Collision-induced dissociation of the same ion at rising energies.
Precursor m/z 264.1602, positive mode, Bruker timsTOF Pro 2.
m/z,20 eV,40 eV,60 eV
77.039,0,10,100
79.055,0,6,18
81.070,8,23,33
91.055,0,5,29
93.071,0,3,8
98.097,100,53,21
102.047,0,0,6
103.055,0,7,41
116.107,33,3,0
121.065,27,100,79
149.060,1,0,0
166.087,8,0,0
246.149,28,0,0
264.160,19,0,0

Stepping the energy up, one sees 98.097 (C6H12N+) lose its lead to 77.039 (C6H5+).
Which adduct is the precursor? [M+H]+
Assign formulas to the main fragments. 246.149 C15H20NO2+; 121.065 C8H9O+; 116.107 C6H14NO+; 103.055 C8H7+; 98.097 C6H12N+; 91.055 C7H7+; 81.070 C6H9+; 79.055 C6H7+
Give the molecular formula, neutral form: C15H21NO3
SMILES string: Cc1ccc(CC(=O)NC2CCCCC2O)cc1O
